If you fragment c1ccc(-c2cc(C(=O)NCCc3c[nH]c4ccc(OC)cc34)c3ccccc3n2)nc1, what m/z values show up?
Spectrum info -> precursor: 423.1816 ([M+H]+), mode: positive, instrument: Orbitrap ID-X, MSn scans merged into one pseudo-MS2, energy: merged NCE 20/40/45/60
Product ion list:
<peaks>
78.034;8% (C5H4N+)
96.044;15%
129.045;6%
130.065;28% (C9H8N+)
131.073;14% (C9H9N+)
143.073;10% (C10H9N+)
159.068;26% (C10H9NO+)
169.065;6%
174.091;63% (C11H12NO+)
178.065;6%
205.076;100% (C14H9N2+)
206.084;6% (C14H10N2+)
207.092;10% (C14H11N2+)
233.071;9% (C15H9N2O+)
250.097;30% (C15H12N3O+)
423.181;52% (C26H23N4O2+)
</peaks>
